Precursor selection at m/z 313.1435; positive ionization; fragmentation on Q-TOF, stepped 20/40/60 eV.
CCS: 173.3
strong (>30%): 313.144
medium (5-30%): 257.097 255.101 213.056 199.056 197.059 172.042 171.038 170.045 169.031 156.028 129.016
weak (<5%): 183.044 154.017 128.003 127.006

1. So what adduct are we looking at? [M+H]+
2. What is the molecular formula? C14H21ClN4O2
3. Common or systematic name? 4-[5-chloro-4-(3-methylmorpholin-4-yl)pyrimidin-2-yl]-3-methylmorpholine
4. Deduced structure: CC1COCCN1c1ncc(Cl)c(N2CCOCC2C)n1
